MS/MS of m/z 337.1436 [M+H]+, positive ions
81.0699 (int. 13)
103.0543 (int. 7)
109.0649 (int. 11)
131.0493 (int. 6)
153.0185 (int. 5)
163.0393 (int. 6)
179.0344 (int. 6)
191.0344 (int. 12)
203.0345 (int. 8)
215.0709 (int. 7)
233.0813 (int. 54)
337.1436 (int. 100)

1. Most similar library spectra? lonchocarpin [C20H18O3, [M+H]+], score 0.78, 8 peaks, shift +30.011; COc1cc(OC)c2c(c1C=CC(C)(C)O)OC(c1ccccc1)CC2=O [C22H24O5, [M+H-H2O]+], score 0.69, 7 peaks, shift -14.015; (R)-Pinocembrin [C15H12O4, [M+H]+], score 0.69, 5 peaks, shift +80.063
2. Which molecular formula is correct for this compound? C21H20O4
3. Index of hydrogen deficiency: 12
4. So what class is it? Flavonoids / Pyranoflavonoids
5. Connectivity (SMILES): COc1cc2c(c3c1C(=O)CC(c1ccccc1)O3)C1C(O2)C1(C)C
6. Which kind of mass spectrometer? Orbitrap ID-X
7. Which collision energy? merged NCE 20/30/45/60
